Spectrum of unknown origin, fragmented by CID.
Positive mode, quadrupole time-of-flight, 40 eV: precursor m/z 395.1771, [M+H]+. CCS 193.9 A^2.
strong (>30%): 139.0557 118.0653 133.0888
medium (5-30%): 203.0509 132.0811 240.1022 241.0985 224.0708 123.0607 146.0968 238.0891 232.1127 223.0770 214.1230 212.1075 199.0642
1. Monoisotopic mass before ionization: 394.1693
2. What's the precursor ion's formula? C23H24FN2O3+
3. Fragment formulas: 240.1022 C15H14NO2+; 224.0708 C14H10NO2+; 203.0509 C12H8FO2+; 139.0557 C8H8FO+; 133.0888 C9H11N+; 132.0811 C9H10N+; 123.0607 C8H8F+; 118.0653 C8H8N+
4. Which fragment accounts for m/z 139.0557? C8H8FO+
5. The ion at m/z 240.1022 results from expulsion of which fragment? C8H10FNO
6. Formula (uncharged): C23H23FN2O3
7. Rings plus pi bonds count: 13
8. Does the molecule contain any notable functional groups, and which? amide, alcohol, aniline nitrogen, benzene ring, furan, aryl fluoride
9. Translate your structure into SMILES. CC1Cc2ccccc2N1Cc1ccoc1C(=O)NCc1ccc(F)c(CO)c1
